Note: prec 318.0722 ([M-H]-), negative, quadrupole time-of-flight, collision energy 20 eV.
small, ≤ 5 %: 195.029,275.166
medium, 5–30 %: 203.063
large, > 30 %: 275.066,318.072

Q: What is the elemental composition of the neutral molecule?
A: C15H14FN3O2S
Q: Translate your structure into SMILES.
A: NC(=O)Cc1csc(NC(=O)C2(c3ccc(F)cc3)CC2)n1
